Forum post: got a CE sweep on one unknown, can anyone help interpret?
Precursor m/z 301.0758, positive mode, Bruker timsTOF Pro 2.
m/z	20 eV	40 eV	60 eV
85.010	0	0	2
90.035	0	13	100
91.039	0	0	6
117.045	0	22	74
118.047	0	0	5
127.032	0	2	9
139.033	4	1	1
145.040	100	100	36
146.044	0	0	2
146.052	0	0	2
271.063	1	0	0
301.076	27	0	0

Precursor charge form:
[M+H]+
Which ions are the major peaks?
145.040 C8H5N2O+; 117.045 C7H5N2+
What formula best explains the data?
C14H12N4O2S
What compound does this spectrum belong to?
N-{4H,6H,7H-pyrano[4,3-d][1,3]thiazol-2-yl}-1H-indazole-7-carboxamide
What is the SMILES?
O=C(Nc1nc2c(s1)COCC2)c1cccc2cn[nH]c12
